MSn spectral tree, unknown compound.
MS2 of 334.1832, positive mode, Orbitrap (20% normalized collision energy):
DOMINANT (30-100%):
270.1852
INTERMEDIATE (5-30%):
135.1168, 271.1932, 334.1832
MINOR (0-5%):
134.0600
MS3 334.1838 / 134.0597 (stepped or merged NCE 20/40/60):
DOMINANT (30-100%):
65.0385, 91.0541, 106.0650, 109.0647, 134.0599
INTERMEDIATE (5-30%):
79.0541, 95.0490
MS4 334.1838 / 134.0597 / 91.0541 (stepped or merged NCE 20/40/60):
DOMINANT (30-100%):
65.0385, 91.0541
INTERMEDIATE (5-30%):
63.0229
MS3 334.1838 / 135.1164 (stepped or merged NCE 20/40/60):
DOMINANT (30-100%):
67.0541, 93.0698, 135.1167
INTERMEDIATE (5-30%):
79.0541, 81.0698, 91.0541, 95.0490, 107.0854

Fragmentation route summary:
C19H28NO2S+, minus C11H20OS gives C8H8NO+, minus CHNO gives C7H7+
C19H28NO2S+, minus C9H13NO2S gives C10H15+
adduct	[M+H]+
formula	C19H27NO2S
smiles	C[S+]([O-])Cc1cccc(NC(=O)C2CCC3CCCCC3C2)c1
